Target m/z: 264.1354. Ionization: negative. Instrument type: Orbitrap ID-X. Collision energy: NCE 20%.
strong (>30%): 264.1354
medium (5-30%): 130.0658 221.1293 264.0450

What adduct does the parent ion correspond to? [M-H]-. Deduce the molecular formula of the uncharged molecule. C13H19N3O3. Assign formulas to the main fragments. 221.1293 C12H17N2O2-. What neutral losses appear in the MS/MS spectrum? CHNO (isocyanic acid) to 221.1293. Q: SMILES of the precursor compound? C1C(CC)OCCC1C(=O)Nc1c[nH]c(C(N)=O)c1.
